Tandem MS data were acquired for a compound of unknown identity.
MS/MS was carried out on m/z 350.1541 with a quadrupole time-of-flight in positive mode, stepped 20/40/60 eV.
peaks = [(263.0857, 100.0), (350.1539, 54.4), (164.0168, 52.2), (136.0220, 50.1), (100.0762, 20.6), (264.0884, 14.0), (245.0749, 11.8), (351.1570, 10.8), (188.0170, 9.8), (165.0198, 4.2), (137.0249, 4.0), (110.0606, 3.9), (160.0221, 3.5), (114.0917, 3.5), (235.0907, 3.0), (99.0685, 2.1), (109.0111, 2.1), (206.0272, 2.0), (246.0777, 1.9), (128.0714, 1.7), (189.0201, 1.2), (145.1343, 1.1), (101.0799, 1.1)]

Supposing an [M+H]+ ion, M works out to 350.1541 - 1.0073 = 349.1468 Da.
Exam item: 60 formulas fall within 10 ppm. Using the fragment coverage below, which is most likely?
C11H22F3N3O6 +2.2 ppm, 69%
C17H23N3O3S +2.3 ppm, 88%
C11H24N7O2PS +5.3 ppm, 87%
Fragments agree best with C17H23N3O3S, which has 8 rings plus double bonds and a +2.3 ppm error.
What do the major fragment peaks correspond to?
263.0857 C13H15N2O2S+, loss of morpholine (C4H9NO)
245.0749 C13H13N2OS+, loss of C4H11NO2
188.0170 C10H6NOS+, loss of C7H18N2O2
164.0168 C8H6NOS+, loss of C9H18N2O2
136.0220 C7H6NS+, loss of C10H18N2O3
110.0606 C6H8NO+, loss of C11H16N2O2S
100.0762 C5H10NO+, loss of C12H14N2O2S; methylene-morpholinium
Putative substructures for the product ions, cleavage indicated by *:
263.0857 *CCN(C)C(=O)CC1Sc2ccccc2NC1=O
164.0168 *C1Sc2ccccc2NC1=O
100.0762 *CN1CCOCC1
Final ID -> CN(CCN1CCOCC1)C(=O)CC1Sc2ccccc2NC1=O | C17H23N3O3S
